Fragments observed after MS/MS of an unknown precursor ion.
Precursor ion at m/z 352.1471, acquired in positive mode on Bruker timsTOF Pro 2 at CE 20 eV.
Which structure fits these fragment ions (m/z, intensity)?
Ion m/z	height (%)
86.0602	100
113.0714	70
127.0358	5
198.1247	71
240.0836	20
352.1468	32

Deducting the [M+H]+ adduct from the precursor gives 352.1471 - 1.0073 = 351.1398 Da.
Mass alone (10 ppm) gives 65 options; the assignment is C17H19F2N3O3, error +1.1 ppm, RDBE 9.
Major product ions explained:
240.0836 C12H12F2NO2+, loss of C5H8N2O
127.0358 C7H5F2+, loss of C10H15N3O3
113.0714 C5H9N2O+, loss of C12H11F2NO2
86.0602 C4H8NO+, loss of C13H12F2N2O2
Suggested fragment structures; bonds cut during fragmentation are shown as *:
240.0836 *C1COCCN1C(=O)Cc1cccc(F)c1F
127.0358 *Cc1cccc(F)c1F
113.0714 *c1nnc(C(C)C)o1
86.0602 *C1COCCN1*
Final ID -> CC(C)c1nnc(C2COCCN2C(=O)Cc2cccc(F)c2F)o1 | C17H19F2N3O3
Any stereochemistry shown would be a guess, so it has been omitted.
